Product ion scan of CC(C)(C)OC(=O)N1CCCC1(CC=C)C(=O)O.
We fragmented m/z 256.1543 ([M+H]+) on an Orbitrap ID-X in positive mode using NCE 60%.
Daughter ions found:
- MAJOR [>30%]: 110.096
- MODERATE [5-30%]: 44.049 68.049 82.065 84.080 114.055
- MINOR [<5%]: 67.054 80.049 91.054 108.080 154.086
